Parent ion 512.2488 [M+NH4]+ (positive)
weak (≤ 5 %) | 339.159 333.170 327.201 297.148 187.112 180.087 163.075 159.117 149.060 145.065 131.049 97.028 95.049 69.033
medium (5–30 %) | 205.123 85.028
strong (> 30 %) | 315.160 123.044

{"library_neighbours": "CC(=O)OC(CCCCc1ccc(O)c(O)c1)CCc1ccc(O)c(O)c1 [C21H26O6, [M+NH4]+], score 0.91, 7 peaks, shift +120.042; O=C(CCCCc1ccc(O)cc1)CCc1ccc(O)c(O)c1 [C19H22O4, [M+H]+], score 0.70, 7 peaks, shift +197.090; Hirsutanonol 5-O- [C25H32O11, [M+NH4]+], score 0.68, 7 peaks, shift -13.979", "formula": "C25H34O10", "fragments": "315.160 C19H23O4+; 205.123 C13H17O2+; 123.044 C7H7O2+", "class": "Diarylheptanoids / Linear diarylheptanoids", "np_class": "Shikimates and Phenylpropanoids; Diarylheptanoids; Linear diarylheptanoids", "smiles": "OCC1OC(OC(CCCCc2ccc(O)c(O)c2)CCc2ccc(O)c(O)c2)C(O)C(O)C1O", "name": "Rubranoside A", "main_family": "Betulaceae", "instrument": "Orbitrap ID-X", "collision_energy": "NCE 15/20/60 merged"}
